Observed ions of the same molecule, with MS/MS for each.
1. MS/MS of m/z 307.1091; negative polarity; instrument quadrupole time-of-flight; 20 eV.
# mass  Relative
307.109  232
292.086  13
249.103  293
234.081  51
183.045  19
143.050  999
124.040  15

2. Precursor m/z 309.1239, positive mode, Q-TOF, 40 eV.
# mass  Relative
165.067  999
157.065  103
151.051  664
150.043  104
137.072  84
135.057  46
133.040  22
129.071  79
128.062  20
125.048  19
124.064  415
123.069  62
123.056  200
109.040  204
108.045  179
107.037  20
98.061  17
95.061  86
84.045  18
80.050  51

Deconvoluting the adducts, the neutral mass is 308.1164 from 307.1091 as [M-H]-, 308.1166 from 309.1239 as [M+H]+.
Which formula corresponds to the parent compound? C18H16N2O3
Identify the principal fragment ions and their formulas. from the [M+H]+ precursor, 165.067 C8H9N2O2+; 151.051 C7H7N2O2+; 124.064 C6H8N2O+; 123.056 C6H7N2O+; 109.040 C5H5N2O+
Tentative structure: COc1ccc(NC(=O)COc2cccc3ccccc23)cn1
